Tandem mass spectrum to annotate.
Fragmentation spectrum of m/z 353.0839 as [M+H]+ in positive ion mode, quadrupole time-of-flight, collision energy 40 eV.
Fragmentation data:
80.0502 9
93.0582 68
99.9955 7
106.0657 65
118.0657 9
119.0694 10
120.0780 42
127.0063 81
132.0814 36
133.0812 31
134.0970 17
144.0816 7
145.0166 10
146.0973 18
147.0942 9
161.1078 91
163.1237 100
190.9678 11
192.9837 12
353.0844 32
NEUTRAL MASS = 352.0761
FORMULA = C15H17ClN4O2S
SMILES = Nc1ncc(Cl)cc1S(=O)(=O)N1CCC(Cc2ccncc2)C1
